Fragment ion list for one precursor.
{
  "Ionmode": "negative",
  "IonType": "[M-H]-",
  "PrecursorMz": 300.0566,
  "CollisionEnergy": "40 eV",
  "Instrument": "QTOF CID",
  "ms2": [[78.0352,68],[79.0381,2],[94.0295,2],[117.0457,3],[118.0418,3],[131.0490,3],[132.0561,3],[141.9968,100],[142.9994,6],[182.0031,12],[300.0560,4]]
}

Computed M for [M-H]-: 300.0566 + 1.0073 = 301.0639
Filtering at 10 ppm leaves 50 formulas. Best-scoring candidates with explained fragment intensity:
C13H11N5O2S +1.8 ppm, 100%
C10H9F6N3O -3.7 ppm, 100%
C10H9F2N5O4 +5.4 ppm, 100%
No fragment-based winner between C13H11N5O2S and C10H9F6N3O; C13H11N5O2S is assigned (+1.8 ppm, RDBE 11).
What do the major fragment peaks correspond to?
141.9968 C5H4NO2S-, loss of C8H6N4
78.0352 C5H4N-, loss of C8H6N4O2S
Fragment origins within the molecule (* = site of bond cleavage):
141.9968 *S(=O)(=O)c1cccnc1
78.0352 *c1cccnc1
Formula C13H11N5O2S - structure O=S(=O)(Nc1ncn(-c2ccccc2)n1)c1cccnc1.
